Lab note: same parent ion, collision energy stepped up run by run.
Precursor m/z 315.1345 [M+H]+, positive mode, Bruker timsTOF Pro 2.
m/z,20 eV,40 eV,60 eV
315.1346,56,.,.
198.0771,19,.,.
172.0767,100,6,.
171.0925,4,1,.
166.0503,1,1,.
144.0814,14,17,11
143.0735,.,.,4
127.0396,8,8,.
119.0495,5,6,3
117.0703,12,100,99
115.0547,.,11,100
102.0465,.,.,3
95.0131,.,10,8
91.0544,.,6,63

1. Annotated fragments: 172.0767 C11H10NO+, 144.0814 C10H10N+, 91.0544 C7H7+
2. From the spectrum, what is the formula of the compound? C17H18N2O4
3. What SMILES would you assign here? COC(=O)C1(C(=O)NCc2coc(-c3ccc(C)cc3)n2)CC1
